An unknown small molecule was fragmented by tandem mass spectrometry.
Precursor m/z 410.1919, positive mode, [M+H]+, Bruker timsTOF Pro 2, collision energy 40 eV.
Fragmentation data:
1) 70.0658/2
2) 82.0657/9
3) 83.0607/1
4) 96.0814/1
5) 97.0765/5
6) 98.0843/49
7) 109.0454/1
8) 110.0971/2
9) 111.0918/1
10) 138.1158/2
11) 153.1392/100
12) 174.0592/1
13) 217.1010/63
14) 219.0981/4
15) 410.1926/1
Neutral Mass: 409.1835
Precursor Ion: C20H29FN3O3S+
Formula: C20H28FN3O3S
Smiles: O=C(CN1CCN(C2CCS(=O)(=O)C2)CC1)N(Cc1ccccc1F)C1CC1
Name: N-cyclopropyl-2-[4-(1,1-dioxo-1lambda6-thiolan-3-yl)piperazin-1-yl]-N-[(2-fluorophenyl)methyl]acetamide
